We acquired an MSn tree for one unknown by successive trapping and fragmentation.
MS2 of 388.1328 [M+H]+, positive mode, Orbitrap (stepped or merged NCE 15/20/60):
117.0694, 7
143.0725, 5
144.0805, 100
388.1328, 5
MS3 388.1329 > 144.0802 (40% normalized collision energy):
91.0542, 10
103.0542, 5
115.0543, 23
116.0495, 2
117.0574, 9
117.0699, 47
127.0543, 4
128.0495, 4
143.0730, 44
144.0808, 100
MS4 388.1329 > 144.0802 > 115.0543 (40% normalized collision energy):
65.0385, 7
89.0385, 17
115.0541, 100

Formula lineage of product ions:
C19H22N3O4S+ -(C9H12N2O4S)-> C10H10N+ -(CH3N)-> C9H7+
Molecular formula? C19H21N3O4S
Top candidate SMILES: COc1ccc(S(=O)(=O)NCCc2c[nH]c3ccccc23)cc1NC(C)=O
